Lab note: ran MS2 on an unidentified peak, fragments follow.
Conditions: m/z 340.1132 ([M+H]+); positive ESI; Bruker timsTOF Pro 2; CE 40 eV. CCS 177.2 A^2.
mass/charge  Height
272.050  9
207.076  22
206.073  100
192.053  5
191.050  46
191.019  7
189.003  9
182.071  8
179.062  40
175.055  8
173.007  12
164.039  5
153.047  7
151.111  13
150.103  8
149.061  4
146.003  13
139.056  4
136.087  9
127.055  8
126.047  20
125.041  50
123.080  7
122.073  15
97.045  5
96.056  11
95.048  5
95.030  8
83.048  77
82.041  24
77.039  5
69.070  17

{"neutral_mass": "339.1053", "fragments": "173.007 C7H6FO2S+, 125.041 C7H6FO+, 69.070 C5H9+", "formula": "C15H18FN3O3S", "smiles": "COc1cc(S(=O)(=O)Nc2ccnn2C(C)C2CC2)ccc1F", "name": "N-[1-(1-cyclopropylethyl)-1H-pyrazol-5-yl]-4-fluoro-3-methoxybenzene-1-sulfonamide"}
